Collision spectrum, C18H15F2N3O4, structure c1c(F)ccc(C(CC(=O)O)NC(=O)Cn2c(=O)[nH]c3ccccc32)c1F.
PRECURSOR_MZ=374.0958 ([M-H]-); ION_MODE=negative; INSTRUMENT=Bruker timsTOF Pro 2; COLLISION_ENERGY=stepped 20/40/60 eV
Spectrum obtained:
**tall (over 30%)** 137.041 [C8H6FO-], 145.041 [C8H5N2O-], 173.036 [C9H5N2O2-], 190.062 [C9H8N3O2-]
**medium (5 to 30%)** 117.046 [C7H5N2-], 132.033 [C7H4N2O-], 138.039, 147.057 [C8H7N2O-], 354.089 [C18H13FN3O4-], 374.097 [C18H14F2N3O4-]
**short (up to 5%)** 133.041 [C7H5N2O-]
CCS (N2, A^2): 180.9
